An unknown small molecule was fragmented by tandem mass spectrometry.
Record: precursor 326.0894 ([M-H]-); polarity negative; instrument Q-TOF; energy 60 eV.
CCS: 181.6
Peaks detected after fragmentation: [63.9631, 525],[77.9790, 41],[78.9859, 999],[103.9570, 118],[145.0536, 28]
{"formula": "C15H21NO3S2", "smiles": "CSCc1ccc(NC(=O)CS(=O)(=O)C2CCCC2)cc1"}
